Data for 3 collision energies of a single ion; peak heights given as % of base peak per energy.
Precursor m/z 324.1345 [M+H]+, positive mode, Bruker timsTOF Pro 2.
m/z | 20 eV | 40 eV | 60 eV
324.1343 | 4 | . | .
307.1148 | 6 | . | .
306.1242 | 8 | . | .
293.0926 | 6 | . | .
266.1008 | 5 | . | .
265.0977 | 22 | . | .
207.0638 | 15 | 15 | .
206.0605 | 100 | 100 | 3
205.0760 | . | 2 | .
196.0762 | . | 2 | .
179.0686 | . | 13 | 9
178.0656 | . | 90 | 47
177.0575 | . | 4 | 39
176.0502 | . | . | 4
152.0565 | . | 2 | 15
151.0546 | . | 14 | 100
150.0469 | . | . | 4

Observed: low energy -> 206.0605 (C14H8NO+) base peak; high energy -> 151.0546 (C12H7+) base peak.
FORMULA	C18H17N3O3
SMILES	CNC(=O)C(O)CNC(=O)c1ccccc1-c1ccccc1C#N
